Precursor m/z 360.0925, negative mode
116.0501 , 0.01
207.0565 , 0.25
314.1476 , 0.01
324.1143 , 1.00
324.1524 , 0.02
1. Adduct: [M+Cl]-
2. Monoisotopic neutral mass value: 325.1227
3. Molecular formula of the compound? C18H16FN3O2
4. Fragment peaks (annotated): 324.1143 C18H15FN3O2-
5. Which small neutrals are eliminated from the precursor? ClH (hydrogen chloride) to 324.1143
6. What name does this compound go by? N-(3-fluoro-4-methylphenyl)-2-[(1H-indol-3-yl)formamido]acetamide
7. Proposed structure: c1c(NC(=O)CNC(=O)c2c[nH]c3ccccc23)ccc(C)c1F
8. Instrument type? Orbitrap ID-X
9. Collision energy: NCE 15
